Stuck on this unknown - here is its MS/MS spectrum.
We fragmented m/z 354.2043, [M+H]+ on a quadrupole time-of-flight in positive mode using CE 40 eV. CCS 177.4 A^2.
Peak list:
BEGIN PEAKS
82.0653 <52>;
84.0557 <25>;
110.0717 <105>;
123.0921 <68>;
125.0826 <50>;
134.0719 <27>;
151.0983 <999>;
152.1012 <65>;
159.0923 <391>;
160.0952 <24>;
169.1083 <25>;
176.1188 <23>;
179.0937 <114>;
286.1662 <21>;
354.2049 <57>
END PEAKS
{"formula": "C18H23N7O", "smiles": "c1ccc2c(c1)c(CCNC(=O)C1Cn3c(C)nnc3CN1C)nn2C"}
